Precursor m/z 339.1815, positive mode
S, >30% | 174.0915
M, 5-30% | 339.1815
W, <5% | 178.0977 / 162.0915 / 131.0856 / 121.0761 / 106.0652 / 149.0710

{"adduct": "[M+H]+", "neutral_mass": "338.1743", "candidate_formulas": "C19H22N4O2 (-0.2 ppm), C9H20F2N10O2 (+1.0 ppm), C16H23FN4O3 (-3.5 ppm); 19 CHNOPSFCl formulas within 5 ppm", "formula": "C19H22N4O2", "fragments": "178.0977 C9H12N3O+, 174.0915 C11H12NO+", "rdbe": "11", "smiles": "O=C(NCc1ccc(N2CCCC2=O)cc1)C1CCn2cncc2C1", "instrument": "Orbitrap ID-X", "collision_energy": "45% (normalized)"}
